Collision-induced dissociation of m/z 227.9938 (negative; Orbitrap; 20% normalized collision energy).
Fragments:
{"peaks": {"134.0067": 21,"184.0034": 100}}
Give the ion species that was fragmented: [M-H]-. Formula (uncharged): C9H5F2NO2S. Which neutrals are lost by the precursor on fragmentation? CO2 (carbon dioxide) to 184.0034. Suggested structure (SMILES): O=C(O)C(F)(F)c1nc2ccccc2s1. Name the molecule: 2-(1,3-benzothiazol-2-yl)-2,2-difluoroacetic acid.
